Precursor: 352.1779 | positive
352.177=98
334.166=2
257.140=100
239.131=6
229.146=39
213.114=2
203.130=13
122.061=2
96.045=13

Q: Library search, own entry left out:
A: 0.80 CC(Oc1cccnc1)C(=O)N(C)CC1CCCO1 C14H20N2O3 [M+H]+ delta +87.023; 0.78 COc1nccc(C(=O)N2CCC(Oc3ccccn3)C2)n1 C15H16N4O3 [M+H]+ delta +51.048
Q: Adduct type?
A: [M+H]+
Q: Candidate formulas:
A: C16H22FN5O3 (-0.1 ppm), C13H27Cl2N7 (+0.4 ppm), C10H23FN9O2P (+2.8 ppm), C19H21N5O2 (+3.1 ppm), C16H22F5N3 (-7.9 ppm); 38 CHNOPSFCl formulas within 10 ppm
Q: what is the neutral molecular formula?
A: C19H21N5O2
Q: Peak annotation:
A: 257.140 C14H17N4O+, 239.131 C14H15N4+, 229.146 C13H17N4+, 203.130 C11H15N4+, 96.045 C5H6NO+
Q: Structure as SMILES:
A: CC(Oc1cccnc1)C(=O)Nc1ccccc1-c1nc(C(C)C)n[nH]1
Q: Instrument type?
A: Bruker timsTOF Pro 2
Q: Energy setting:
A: 20 eV
Q: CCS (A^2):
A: 181.0
